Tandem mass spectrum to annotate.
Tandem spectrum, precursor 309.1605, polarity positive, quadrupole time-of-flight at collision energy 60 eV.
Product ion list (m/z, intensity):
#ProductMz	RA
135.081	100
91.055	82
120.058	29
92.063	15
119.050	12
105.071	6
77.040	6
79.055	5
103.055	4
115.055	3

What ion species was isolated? [M+H]+. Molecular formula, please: C19H20N2O2. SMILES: COc1ccc(CNC(=O)NCC#Cc2ccccc2)cc1C.
